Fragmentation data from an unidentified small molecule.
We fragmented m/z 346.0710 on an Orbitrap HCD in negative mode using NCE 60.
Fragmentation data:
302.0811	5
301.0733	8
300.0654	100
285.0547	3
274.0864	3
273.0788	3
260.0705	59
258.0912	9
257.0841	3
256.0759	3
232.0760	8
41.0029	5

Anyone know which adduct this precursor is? [M-H]-
Formula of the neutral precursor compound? C20H13NO5
Structure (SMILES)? c1cc2c(cc1O)Oc1cc(O)ccc1C21OC(=O)c2ccc(N)cc21
Exam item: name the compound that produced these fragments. 6-Aminofluorescein
